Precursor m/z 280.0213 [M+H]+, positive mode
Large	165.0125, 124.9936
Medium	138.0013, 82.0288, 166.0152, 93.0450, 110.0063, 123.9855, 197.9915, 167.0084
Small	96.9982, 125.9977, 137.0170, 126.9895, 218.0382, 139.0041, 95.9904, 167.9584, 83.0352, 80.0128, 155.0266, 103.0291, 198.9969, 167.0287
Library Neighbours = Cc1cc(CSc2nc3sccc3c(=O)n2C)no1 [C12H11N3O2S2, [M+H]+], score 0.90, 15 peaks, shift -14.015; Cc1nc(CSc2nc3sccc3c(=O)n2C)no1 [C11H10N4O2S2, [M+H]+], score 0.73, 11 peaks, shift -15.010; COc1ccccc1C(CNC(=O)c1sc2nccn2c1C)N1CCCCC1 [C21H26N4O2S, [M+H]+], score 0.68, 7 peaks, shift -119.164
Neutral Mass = 279.0136
Candidate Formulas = C11H9N3O2S2 (+1.5 ppm), C9H10ClNO7 (-2.0 ppm), C8H10FN3O3S2 (-2.6 ppm), C6H10ClN7S2 (+4.5 ppm), C16H6FNOS (-5.0 ppm); 49 CHNOPSFCl formulas within 10 ppm
Formula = C11H9N3O2S2
Smiles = Cn1c(SCc2ccon2)nc2sccc2c1=O
Instrument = Bruker timsTOF Pro 2
Collision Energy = 40 eV
Ccs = 152.7
